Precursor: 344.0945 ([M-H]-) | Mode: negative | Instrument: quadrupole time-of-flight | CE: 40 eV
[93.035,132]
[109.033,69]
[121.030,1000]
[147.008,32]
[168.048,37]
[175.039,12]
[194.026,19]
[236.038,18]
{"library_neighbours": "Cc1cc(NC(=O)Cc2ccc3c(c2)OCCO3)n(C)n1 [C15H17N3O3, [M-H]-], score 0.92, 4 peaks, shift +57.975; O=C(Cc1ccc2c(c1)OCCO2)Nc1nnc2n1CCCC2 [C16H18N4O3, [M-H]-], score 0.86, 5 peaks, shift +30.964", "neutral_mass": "345.1013", "candidate_formulas": "C18H16FNO5 (+1.5 ppm), C15H17F2NO6 (-1.8 ppm), C13H17ClFN5O3 (+4.0 ppm), C8H15ClF3N9O (-6.5 ppm); 81 CHNOPSFCl formulas within 10 ppm", "formula": "C18H16FNO5", "smiles": "O(C)C(=O)c1cc(NC(=O)Cc2ccc3c(c2)OCCO3)ccc1F", "name": "methyl 5-[2-(2,3-dihydro-1,4-benzodioxin-6-yl)acetamido]-2-fluorobenzoate"}
